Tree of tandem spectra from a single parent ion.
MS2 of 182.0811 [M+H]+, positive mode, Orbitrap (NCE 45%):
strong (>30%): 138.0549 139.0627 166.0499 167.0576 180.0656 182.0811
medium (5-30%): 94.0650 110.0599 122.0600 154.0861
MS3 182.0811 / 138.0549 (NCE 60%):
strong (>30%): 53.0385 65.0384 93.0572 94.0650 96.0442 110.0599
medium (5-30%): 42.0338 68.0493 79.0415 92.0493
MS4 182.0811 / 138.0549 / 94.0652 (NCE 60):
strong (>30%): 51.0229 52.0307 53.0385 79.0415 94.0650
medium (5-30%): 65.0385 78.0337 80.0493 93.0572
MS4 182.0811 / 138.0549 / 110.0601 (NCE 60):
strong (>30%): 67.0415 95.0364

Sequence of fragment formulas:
C9H12NO3+, minus C2H4O gives C7H8NO2+, minus CO2 gives C6H8N+
C9H12NO3+, minus C2H4O gives C7H8NO2+, minus CO gives C6H8NO+
{"formula": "C9H11NO3", "smiles": "CCc1cc(C(=O)O)cn(C)c1=O"}
